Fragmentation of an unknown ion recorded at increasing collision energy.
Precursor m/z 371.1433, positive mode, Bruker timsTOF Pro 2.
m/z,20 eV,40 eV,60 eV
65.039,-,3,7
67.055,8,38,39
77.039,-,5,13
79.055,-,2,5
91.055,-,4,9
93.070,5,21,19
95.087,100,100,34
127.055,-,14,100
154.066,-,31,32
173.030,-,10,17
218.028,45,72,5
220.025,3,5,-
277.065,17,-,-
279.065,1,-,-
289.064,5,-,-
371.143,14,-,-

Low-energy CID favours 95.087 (C7H11+), whereas high-energy CID favours 127.055 (C10H7+).
ADDUCT: [M+H]+
FRAGMENTS: 277.065 C13H13N2O3S+, 218.028 C11H8NO2S+, 173.030 C10H7NS+, 154.066 C11H8N+, 127.055 C10H7+, 95.087 C7H11+, 93.070 C7H9+, 77.039 C6H5+
FORMULA: C20H22N2O3S
SMILES: CN(C(=O)CN1c2cccc3cccc(c23)S1(=O)=O)C(C1CC1)C1CC1
